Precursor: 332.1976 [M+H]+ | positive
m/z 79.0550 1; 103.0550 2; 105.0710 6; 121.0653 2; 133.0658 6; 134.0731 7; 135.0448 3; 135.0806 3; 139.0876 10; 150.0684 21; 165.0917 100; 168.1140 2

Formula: C18H25N3O3
Smiles: c1c[nH]c(C2OCCC2CNC(C)c2ccc(OC)c(OC)c2)n1
Instrument: Bruker timsTOF Pro 2
Collision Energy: 40 eV
Ccs: 180.6
